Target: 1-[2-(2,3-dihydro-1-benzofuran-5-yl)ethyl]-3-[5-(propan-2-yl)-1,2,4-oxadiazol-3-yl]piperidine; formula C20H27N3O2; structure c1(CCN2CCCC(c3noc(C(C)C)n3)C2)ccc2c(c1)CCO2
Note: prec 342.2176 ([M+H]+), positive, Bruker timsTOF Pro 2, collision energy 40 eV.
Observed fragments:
Product m/z,Relative
147.0810,1.00
135.0810,0.39
91.0543,0.09
119.0859,0.09
107.0494,0.04
132.0573,0.03
Ion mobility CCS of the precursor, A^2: 189.0
